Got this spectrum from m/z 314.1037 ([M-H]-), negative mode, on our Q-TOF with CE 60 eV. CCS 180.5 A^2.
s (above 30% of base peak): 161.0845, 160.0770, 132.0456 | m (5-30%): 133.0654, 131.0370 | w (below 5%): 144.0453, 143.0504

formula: C17H17NO5
smiles: COc1ccc2c(c1)CCCCN2C(=O)c1cc(C(=O)O)co1
